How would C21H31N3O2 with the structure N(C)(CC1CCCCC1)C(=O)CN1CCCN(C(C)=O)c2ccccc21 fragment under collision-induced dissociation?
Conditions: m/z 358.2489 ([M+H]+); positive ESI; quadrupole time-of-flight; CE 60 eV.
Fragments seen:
161.108:47 159.092:14 148.100:3 146.085:26 145.077:5 144.082:2 133.077:100 132.074:5 131.062:10 130.066:6 120.069:19 119.061:32 92.051:5
